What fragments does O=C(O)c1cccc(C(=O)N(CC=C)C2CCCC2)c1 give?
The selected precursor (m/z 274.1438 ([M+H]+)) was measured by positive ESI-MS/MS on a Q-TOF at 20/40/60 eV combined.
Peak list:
    274.144, 25 [C16H20NO3+]
    206.082, 43 [C11H12NO3+]
    149.024, 100 [C8H5O3+]
    121.029, 31 [C7H5O2+]
    93.034, 4 [C6H5O+]
    65.039, 8 [C5H5+]
